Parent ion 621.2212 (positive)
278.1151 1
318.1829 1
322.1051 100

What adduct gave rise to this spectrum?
[2M+Na]+
Neutral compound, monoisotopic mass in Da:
299.1158
Best-fit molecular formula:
C17H17NO4
Sum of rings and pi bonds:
10
What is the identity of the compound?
2-{3-[(2R)-2-methoxy-2-phenylacetamido]phenyl}acetic acid
Best-matching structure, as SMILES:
COC(C(=O)Nc1cccc(CC(=O)O)c1)c1ccccc1
Instrument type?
Bruker timsTOF Pro 2
Collision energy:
40 eV
CCS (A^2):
235.2
